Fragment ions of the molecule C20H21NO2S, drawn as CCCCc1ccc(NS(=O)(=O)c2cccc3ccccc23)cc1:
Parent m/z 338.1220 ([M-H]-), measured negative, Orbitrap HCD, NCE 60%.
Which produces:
M/Z Relative
41.9981 0.053
143.0495 0.414
147.1045 0.467
148.1123 0.846
150.0554 0.164
191.0163 1.000
231.1042 0.053
272.1431 0.121
274.1591 0.425
338.1209 0.076
